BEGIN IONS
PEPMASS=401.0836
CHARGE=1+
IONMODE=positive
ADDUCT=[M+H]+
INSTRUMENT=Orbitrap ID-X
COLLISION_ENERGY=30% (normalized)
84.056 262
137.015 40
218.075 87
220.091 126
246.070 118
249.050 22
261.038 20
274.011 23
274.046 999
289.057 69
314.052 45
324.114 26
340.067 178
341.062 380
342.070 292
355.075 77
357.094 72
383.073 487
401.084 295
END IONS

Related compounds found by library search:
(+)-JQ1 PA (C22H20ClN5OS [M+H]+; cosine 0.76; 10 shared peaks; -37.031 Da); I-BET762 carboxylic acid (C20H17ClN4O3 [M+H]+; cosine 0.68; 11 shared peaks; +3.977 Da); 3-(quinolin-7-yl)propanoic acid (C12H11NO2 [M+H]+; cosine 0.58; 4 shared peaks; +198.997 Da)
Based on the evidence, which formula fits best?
C19H17ClN4O2S
Precursor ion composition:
C19H18ClN4O2S+
Interpreted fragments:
383.073 C19H16ClN4OS+, 341.062 C17H14ClN4S+, 274.046 C15H13ClNS+
Sum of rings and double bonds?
13
Inferred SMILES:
Cc1sc2c(c1C)C(c1ccc(Cl)cc1)=NC(CC(=O)O)c1nnc(C)n1-2
